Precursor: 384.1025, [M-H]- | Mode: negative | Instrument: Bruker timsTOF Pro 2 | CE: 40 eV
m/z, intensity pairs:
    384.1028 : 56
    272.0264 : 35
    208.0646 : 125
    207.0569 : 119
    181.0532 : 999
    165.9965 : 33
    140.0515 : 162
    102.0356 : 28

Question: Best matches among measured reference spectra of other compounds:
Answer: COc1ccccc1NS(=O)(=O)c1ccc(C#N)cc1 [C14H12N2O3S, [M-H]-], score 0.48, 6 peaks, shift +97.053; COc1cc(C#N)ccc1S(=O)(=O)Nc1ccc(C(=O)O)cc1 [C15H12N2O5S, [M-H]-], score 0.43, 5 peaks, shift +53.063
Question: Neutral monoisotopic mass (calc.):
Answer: 385.1096
Question: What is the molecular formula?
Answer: C19H19N3O4S
Question: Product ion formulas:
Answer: 165.9965 C7H4NO2S-
Question: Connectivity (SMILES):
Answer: c1ccc(NS(=O)(=O)c2cccc(C#N)c2)cc1OCC(=O)N1CCCC1
